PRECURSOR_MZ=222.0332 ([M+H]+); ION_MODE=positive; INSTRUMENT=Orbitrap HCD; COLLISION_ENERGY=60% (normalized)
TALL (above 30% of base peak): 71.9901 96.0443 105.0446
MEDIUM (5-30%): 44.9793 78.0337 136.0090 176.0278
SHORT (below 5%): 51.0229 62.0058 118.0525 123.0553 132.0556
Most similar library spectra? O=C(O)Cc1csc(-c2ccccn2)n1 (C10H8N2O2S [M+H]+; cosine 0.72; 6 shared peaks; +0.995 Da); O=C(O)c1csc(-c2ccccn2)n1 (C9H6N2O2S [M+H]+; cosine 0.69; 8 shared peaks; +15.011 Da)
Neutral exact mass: 221.0259
Which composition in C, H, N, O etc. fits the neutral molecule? C9H7N3O2S
Equivalents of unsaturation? 8
Substructure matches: carboxylic acid, pyridine, thiazole
Structure, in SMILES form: O=C(O)c1csc(Nc2ccccn2)n1
